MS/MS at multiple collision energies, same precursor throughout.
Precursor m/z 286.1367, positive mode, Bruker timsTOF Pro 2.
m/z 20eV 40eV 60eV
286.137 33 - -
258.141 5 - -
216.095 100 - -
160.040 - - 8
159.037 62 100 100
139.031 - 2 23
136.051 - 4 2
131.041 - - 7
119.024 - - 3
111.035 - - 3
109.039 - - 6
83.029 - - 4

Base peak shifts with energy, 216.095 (C9H12F2N3O+) first, then 159.037 (C6H5F2N2O+) at the top of the ramp.
1. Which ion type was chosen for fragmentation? [M+H-CH3OH]+
2. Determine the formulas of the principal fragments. 216.095 C9H12F2N3O+, 159.037 C6H5F2N2O+, 139.031 C6H4FN2O+
3. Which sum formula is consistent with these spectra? C14H21F2N3O3
4. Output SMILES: COC(=O)C(C)(C)C(C)(C)NC(=O)c1cnn(C)c1C(F)F
